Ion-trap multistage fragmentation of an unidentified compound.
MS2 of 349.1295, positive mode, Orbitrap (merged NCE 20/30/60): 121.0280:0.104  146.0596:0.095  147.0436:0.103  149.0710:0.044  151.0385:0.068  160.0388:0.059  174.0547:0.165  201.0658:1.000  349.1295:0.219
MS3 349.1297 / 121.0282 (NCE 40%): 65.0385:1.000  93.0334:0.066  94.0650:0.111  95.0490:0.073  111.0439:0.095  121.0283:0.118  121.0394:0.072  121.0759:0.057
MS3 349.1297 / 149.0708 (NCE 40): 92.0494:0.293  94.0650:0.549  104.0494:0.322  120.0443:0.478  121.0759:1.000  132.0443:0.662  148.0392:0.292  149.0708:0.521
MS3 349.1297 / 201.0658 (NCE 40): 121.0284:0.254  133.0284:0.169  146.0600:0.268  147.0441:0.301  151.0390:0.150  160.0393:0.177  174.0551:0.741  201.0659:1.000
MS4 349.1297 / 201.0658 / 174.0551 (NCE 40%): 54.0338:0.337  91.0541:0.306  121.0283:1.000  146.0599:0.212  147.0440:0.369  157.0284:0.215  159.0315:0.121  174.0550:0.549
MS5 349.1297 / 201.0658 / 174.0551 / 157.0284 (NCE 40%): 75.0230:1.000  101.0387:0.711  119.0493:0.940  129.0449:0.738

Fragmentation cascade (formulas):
C19H17N4O3+, minus C12H12N4O gives C7H5O2+
C19H17N4O3+, minus C11H8N2O2 gives C8H9N2O+
C19H17N4O3+, minus C8H8N2O gives C11H9N2O2+, minus CHN gives C10H8NO2+, minus H3N gives C10H5O2+
{"adduct": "[M+H]+", "formula": "C19H16N4O3", "smiles": "Cn1cc(Oc2ccccc2C(=O)Nc2ccc3c(c2)CC(=O)N3)cn1"}
